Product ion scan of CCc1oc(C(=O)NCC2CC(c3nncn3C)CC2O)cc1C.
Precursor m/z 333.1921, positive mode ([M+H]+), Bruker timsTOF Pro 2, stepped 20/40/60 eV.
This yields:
77.039	4	C6H5+
79.055	6	C6H7+
81.070	5	C6H9+
84.056	4	C3H6N3+
137.060	91	C8H9O2+
146.072	5	C8H8N3+
147.080	7
150.103	3	C8H12N3+
162.103	49	C9H12N3+
179.130	2	C9H15N4+
180.114	3	C9H14N3O+
205.109	32	C10H13N4O+
223.119	6	C10H15N4O2+
297.172	4	C17H21N4O+
315.182	51	C17H23N4O2+
333.193	100	C17H25N4O3+
CCS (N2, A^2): 185.2
